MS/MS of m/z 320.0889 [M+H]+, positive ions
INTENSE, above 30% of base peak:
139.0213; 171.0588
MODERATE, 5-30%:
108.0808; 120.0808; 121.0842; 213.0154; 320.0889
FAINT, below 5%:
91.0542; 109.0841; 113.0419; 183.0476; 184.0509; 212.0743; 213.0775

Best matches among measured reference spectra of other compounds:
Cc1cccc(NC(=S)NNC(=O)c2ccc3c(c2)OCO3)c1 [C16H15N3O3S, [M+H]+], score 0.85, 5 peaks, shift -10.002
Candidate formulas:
C15H9N7O2 (-0.5 ppm), C15H17N3OS2 (+1.0 ppm), C12H18FN3O2S2 (-2.6 ppm), C14H13F4NO3 (-4.8 ppm); 33 CHNOPSFCl formulas within 5 ppm
Best-fit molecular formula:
C15H17N3OS2
Which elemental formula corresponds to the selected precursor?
C15H18N3OS2+
Which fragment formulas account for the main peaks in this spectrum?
213.0154 C8H9N2OS2+; 171.0588 C7H11N2OS+; 139.0213 C7H7OS+; 113.0419 C6H9S+; 108.0808 C7H10N+; 91.0542 C7H7+
How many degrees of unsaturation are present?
9
Structural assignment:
CCc1cc(C(=O)NNC(=S)NCc2ccccc2)cs1
Instrument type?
Orbitrap ID-X
CE:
NCE 15%
